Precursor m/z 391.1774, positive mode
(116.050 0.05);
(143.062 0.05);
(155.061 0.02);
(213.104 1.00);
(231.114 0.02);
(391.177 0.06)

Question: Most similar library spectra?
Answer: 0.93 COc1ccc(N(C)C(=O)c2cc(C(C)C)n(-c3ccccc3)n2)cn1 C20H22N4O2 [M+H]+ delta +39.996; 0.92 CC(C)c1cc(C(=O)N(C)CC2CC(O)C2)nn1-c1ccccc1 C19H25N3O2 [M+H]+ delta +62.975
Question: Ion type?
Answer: [M+H]+
Question: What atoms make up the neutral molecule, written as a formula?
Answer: C22H22N4O3
Question: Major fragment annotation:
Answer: 213.104 C13H13N2O+; 143.062 C9H7N2+; 116.050 C8H6N+
Question: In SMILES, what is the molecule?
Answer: CC1Oc2ccc(NC(=O)c3cc(C(C)C)n(-c4ccccc4)n3)cc2NC1=O
Question: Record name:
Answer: N-(2-methyl-3-oxo-3,4-dihydro-2H-1,4-benzoxazin-6-yl)-1-phenyl-5-(propan-2-yl)-1H-pyrazole-3-carboxamide
Question: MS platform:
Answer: Bruker timsTOF Pro 2
Question: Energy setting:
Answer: 20/40/60 eV combined
Question: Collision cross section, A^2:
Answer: 208.0
